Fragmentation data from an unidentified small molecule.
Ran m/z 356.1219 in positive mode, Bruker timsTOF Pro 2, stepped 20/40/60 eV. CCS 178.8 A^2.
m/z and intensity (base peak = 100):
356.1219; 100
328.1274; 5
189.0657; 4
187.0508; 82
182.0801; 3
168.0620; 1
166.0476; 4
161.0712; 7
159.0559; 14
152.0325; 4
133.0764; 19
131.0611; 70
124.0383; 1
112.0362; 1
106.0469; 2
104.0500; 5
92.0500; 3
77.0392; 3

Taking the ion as [M+H]+, the neutral mass is 356.1219 - 1.0073 = 355.1146 Da.
Accurate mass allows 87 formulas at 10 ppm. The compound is C16H16F3N3O3 (+0.7 ppm, 9 rings plus double bonds).
Here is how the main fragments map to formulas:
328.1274 C15H17F3N3O2+, loss of carbon monoxide (CO)
166.0476 C6H7F3NO+, loss of C10H10N2O2
161.0712 C9H9N2O+, loss of C7H8F3NO2
152.0325 C5H5F3NO+, loss of C11H12N2O2
133.0764 C8H9N2+, loss of C8H8F3NO3
Substructures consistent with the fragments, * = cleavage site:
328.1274 *CN(C(=O)Cn1c(=O)cnc2ccccc21)C(C(*)C)C(F)(F)F
166.0476 *N1CCOC(C)C1C(F)(F)F
161.0712 *Cn1c(=O)cnc2ccccc21
152.0325 *C1OCCN(*)C1C(F)(F)F
Note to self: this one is CC1OCCN(C(=O)Cn2c(=O)cnc3ccccc32)C1C(F)(F)F, C16H16F3N3O3.
